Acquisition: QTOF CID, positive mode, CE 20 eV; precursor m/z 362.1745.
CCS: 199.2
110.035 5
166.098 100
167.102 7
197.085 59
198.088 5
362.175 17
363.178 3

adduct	[M+H]+
neutral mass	361.1669
candidate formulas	C18H24ClN5O (+0.8 ppm), C21H25F2NS (-1.0 ppm), C16H23N7OS (-3.5 ppm); 61 CHNOPSFCl formulas within 10 ppm
formula	C18H24ClN5O
fragments	197.085 C10H14ClN2+; 166.098 C8H12N3O+; 110.035 C4H4N3O+
smiles	CC(C)Cn1cc(NC(=O)N2CCN(c3ccccc3Cl)CC2)cn1
